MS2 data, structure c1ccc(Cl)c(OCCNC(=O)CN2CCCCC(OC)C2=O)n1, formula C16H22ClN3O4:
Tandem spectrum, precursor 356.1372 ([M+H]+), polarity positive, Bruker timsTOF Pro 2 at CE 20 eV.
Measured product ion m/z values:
large (over 30%): m/z 227.1399 [C11H19N2O3+]
medium (5 to 30%): m/z 184.0976 [C9H14NO3+] 156.1029 [C8H14NO2+]
small (up to 5%): m/z 128.1078 [C7H14NO+] 167.1190 [C9H15N2O+]
Collision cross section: 174.4
